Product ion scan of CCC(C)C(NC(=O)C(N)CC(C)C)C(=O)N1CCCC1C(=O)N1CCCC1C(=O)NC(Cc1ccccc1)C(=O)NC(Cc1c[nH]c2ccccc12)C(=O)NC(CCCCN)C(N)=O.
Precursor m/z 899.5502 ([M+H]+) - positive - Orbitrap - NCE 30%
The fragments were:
70.0645|38 / 120.0800|30 / 126.0542|14 / 129.1014|18 / 195.1119|13 / 199.1798|14 / 227.1748|29 / 245.1280|23 / 298.1553|12 / 315.1811|27 / 332.2077|16 / 334.1544|9 / 342.1805|82 / 359.2073|10 / 431.2086|16 / 500.2648|18 / 528.2603|30 / 576.3307|10 / 656.3550|42 / 673.3810|100
